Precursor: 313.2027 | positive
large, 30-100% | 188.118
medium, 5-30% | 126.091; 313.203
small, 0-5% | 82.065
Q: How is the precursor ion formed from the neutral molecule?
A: [M+H]+
Q: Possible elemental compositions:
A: C10H26ClFN8 (+0.4 ppm), C18H24N4O (+1.3 ppm), C8H22F2N10O (+2.6 ppm); 10 CHNOPSFCl formulas within 5 ppm
Q: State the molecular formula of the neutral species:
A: C18H24N4O
Q: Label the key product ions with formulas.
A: 188.118 C11H14N3+, 126.091 C7H12NO+, 82.065 C5H8N+
Q: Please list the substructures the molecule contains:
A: amide, secondary amine, benzene ring, pyrrolidine, pyrazole
Q: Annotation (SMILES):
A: Cc1cc(C)n(-c2ccccc2NC(=O)CCC2CCNC2)n1
Q: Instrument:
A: Orbitrap ID-X
Q: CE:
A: NCE 20%
